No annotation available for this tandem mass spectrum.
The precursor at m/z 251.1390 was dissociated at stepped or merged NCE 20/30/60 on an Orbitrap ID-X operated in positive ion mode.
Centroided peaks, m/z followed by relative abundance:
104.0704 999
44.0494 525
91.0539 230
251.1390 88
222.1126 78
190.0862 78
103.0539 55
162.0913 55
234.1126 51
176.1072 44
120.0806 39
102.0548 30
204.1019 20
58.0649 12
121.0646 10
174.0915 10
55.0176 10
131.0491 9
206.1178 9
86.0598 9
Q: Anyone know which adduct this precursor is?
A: [M+H]+
Q: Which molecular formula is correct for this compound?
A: C13H18N2O3
Q: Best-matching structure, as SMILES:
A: COC(=O)C(C)NC(=O)C(CN)c1ccccc1
